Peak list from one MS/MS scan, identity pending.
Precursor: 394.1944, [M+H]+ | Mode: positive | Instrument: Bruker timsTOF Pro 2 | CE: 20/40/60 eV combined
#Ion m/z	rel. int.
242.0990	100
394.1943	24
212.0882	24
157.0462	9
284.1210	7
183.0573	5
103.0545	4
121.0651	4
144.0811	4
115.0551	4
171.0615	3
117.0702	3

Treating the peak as [M+H]+ leaves a neutral of 394.1944 - 1.0073 = 393.1871 Da.
formula_candidates=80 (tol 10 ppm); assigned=C20H25F2N3O3; error=+1.8 ppm; rdbe=9
Assigned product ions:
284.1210 C13H16F2N3O2+, loss of C7H10O
242.0990 C12H14F2NO2+, loss of C8H12N2O
212.0882 C11H12F2NO+, loss of C9H14N2O2
157.0462 C8H7F2O+, loss of C12H19N3O2
103.0545 C8H7+, loss of C12H19F2N3O3
Note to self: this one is FC(F)Oc1cccc(C2CN(Cc3noc(C4CCCCC4)n3)CCO2)c1, C20H25F2N3O3.
